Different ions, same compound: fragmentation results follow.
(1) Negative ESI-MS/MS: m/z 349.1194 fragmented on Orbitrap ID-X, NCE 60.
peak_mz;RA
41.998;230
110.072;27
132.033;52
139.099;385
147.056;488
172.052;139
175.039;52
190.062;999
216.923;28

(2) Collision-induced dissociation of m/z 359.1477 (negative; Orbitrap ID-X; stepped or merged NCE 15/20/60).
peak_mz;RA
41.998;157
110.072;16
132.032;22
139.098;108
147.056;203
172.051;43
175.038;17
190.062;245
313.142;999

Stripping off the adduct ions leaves 314.1500 from 349.1194 as [M+Cl]-; 314.1495 from 359.1477 as [M+HCOO]-.
1. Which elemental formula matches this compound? C15H18N6O2
2. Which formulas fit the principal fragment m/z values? from the [M+HCOO]- precursor, 313.142 C15H17N6O2-; 190.062 C9H8N3O2-; 147.056 C8H7N2O-; 139.098 C6H11N4-; 41.998 CNO-
3. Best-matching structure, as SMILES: CC(C)c1n[nH]c(CNC(=O)c2ccc3[nH]c(=O)n(C)c3c2)n1
